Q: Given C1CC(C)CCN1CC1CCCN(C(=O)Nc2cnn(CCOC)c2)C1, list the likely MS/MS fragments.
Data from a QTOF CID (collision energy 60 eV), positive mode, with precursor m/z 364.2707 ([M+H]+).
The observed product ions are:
peak_list <- data.frame(mz = c(112.113, 136.051, 98.098, 168.077, 70.067, 109.041, 223.182, 96.082, 81.046, 140.083, 110.098),
  intensity = c(999, 211, 194, 86, 69, 56, 52, 49, 39, 38, 28),
  label = c("C7H14N+", "C6H6N3O+", "C6H12N+", "C7H10N3O2+", "C4H8N+", "C5H5N2O+", "C13H23N2O+", "C6H10N+", "C4H5N2+", "C6H10N3O+", "C7H12N+"))
Collision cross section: 191.1
